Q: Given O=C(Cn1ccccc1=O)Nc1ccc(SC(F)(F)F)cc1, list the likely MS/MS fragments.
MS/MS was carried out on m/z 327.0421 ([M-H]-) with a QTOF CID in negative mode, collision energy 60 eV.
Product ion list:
ABUNDANT, >30%:
150.0026	122.0070
LESS ABUNDANT, 5-30%:
94.0307	123.0145
LOW ABUNDANCE, <5%:
100.9672
